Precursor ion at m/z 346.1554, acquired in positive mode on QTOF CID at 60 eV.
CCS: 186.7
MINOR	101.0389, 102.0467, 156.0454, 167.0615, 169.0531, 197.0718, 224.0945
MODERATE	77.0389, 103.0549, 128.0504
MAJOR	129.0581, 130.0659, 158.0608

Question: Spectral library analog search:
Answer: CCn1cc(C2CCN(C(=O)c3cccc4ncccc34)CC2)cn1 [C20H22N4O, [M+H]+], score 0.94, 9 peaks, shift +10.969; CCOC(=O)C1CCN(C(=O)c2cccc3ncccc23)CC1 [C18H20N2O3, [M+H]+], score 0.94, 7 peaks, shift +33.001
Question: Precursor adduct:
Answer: [M+H]+
Question: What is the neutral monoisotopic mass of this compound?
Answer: 345.1477
Question: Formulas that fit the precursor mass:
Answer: C14H19N9S (-0.8 ppm), C21H19N3O2 (+1.1 ppm), C16H22F3N3S (-1.5 ppm), C11H17F2N9O2 (+2.3 ppm), C17H15N9 (+8.9 ppm); 58 CHNOPSFCl formulas within 10 ppm
Question: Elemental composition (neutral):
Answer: C21H19N3O2
Question: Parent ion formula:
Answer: C21H20N3O2+
Question: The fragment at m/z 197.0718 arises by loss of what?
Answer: C9H11NO
Question: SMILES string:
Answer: O=C(Nc1ccccc1)C1CCCN1C(=O)c1cccc2ncccc12
